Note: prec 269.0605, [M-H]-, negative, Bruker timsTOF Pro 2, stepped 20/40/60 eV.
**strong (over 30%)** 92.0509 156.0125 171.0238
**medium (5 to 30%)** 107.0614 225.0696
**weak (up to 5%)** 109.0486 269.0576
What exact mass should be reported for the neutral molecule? 270.0674
Top-ranked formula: C11H14N2O4S
Translate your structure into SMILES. Cc1ccc(S(=O)(=O)NC2CC(C(=O)O)C2)cn1
